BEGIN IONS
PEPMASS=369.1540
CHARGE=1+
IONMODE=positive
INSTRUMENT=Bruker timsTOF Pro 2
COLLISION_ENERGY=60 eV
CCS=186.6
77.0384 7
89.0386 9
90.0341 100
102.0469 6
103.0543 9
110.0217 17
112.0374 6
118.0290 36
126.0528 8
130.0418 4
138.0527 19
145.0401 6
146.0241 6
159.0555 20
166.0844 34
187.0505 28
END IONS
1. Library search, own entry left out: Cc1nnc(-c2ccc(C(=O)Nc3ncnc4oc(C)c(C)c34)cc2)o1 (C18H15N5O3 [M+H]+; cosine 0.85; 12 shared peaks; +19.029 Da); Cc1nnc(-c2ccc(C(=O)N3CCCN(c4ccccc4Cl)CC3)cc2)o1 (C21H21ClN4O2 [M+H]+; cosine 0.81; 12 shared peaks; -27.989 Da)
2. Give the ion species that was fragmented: [M+H]+
3. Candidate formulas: C9H21ClF4N8O (+1.2 ppm), C17H19F3N4O2 (+1.9 ppm), C11H22ClFN8O3 (-5.5 ppm), C18H25ClN2O4 (-9.7 ppm); 89 CHNOPSFCl formulas within 10 ppm
4. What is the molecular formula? C17H19F3N4O2
5. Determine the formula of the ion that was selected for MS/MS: C17H20F3N4O2+
6. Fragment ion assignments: 187.0505 C10H7N2O2+; 166.0844 C7H11F3N+; 159.0555 C9H7N2O+; 118.0290 C7H4NO+; 90.0341 C6H4N+
7. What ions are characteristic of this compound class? 77.0384 = phenyl
8. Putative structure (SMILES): Cc1nnc(-c2ccc(C(=O)N3CCCN(CC(F)(F)F)CC3)cc2)o1
